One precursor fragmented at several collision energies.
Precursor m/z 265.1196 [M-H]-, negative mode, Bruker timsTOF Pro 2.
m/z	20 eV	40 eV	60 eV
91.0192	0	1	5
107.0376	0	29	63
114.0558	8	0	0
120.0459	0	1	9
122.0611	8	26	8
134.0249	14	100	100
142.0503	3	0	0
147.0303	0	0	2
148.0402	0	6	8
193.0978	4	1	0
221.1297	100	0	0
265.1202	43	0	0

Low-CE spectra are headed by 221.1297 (C12H17N2O2-); high-CE spectra are headed by 134.0249 (C7H4NO2-).
fragments: 221.1297 C12H17N2O2-, 134.0249 C7H4NO2-, 122.0611 C7H8NO-, 107.0376 C6H5NO-
formula: C13H18N2O4
smiles: CCN(CC(=O)O)CC(=O)Nc1cccc(OC)c1
